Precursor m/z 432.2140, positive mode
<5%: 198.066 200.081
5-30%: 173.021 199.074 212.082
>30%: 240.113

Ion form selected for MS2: [M+H]+. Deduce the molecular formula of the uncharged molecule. C23H25N7O2. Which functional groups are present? amide, benzene ring, indole, piperazine, pyrimidine. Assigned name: 3-METHYL-5-{1-OXO-1-[4-(PYRIMIDIN-2-YL)PIPERAZIN-1-YL]BUTAN-2-YL}-3H,4H,5H-PYRIDAZINO[4,5-B]INDOL-4-ONE. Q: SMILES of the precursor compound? CCC(C(=O)N1CCN(c2ncccn2)CC1)n1c2ccccc2c2cnn(C)c(=O)c21. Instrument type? Orbitrap ID-X. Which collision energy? 60% (normalized).
